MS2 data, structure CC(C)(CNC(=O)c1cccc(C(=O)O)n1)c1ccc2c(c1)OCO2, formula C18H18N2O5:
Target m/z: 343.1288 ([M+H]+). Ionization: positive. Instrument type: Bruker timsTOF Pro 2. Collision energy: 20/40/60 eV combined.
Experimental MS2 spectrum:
+++, 30-100%: 135.0447	167.0459	177.0919	221.0930 | ++, 5-30%: 91.0549	119.0863	121.0384	122.0258	147.0813	149.0355	203.0823	343.1298
CCS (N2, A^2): 183.2
